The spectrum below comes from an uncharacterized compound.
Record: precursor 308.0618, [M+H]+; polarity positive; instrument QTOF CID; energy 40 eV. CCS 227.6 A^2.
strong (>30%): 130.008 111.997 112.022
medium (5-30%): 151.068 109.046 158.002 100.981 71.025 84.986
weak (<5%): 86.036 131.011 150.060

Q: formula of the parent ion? C12H11FN5O2S+
Composition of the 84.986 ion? C2HN2S+
Which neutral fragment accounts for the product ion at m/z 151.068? C4H3N3O2S
Peaks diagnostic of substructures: 109.046 = fluorobenzyl
Anyone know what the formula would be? C12H10FN5O2S
List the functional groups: phenol, thioether, benzene ring, aryl fluoride
Compound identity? 5-({[3-(4-fluoro-3-methylphenyl)-1,2,4-oxadiazol-5-yl]methyl}sulfanyl)-4H-1,2,4-triazol-3-ol
What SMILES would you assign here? c1(SCc2nc(-c3ccc(F)c(C)c3)no2)nnc(O)[nH]1
